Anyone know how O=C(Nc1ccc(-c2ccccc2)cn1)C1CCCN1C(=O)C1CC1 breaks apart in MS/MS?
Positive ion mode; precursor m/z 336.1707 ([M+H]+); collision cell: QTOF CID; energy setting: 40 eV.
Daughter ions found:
Faint [<5%]: 154.066 [C11H8N+] | Moderate [5-30%]: 69.034 [C4H5O+],166.087 [C9H12NO2+],171.093 [C11H11N2+],221.108 [C15H13N2+] | Intense [>30%]: 70.066 [C4H8N+],138.092 [C8H12NO+]
Ion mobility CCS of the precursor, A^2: 185.8
